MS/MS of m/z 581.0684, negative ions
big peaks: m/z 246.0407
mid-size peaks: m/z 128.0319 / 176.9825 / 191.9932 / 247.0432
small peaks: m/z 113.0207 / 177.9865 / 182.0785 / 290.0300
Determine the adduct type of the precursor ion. [2M-H]-
What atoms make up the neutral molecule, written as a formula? C11H11F2NO4S
Give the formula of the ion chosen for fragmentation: C22H21F4N2O8S2-
Assign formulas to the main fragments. 246.0407 C10H10F2NO2S-; 191.9932 C6H4F2NO2S-
What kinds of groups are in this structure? carboxylic acid, sulfonamide, benzene ring, pyrrolidine, aryl fluoride
Structure, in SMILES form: C(=O)(O)C1CCN(S(=O)(=O)c2cc(F)cc(F)c2)C1
Instrument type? Bruker timsTOF Pro 2
Collision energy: 60 eV
Collision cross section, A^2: 210.0
